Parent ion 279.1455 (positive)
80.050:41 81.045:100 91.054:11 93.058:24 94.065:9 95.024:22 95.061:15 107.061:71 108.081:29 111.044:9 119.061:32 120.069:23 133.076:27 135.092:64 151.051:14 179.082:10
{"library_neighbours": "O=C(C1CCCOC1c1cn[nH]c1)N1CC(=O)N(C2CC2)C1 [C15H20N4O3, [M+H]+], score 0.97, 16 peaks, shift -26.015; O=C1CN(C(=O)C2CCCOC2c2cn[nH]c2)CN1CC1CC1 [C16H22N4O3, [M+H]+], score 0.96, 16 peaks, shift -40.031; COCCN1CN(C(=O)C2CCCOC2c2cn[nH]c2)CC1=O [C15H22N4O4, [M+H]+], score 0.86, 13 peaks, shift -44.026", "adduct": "[M+H]+", "candidate_formulas": "C13H18N4O3 (+1.2 ppm), C11H23N2O4P (-4.7 ppm), C13H21ClF2N2 (+7.5 ppm), C11H15FN8 (-7.7 ppm), C11H17F3N4O (+10.0 ppm); 13 CHNOPSFCl formulas within 10 ppm", "formula": "C13H18N4O3", "smiles": "CN1CN(C(=O)C2CCCOC2c2cn[nH]c2)CC1=O", "instrument": "Bruker timsTOF Pro 2", "collision_energy": "40 eV", "ccs": "172.2"}
